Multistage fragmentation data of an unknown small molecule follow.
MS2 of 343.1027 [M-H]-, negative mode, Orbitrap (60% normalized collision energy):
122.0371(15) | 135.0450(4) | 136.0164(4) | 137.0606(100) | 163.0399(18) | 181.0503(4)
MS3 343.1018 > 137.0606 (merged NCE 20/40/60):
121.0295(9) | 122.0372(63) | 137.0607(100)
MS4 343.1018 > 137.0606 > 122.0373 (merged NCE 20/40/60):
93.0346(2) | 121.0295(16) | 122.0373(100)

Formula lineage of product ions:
C15H19O9- -(C7H10O7)-> C8H9O2- -(CH3)-> C7H6O2-
FORMULA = C15H20O9
SMILES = O=C(O)CCc1cccc(O)c1OC1OC(CO)C(O)C(O)C1O
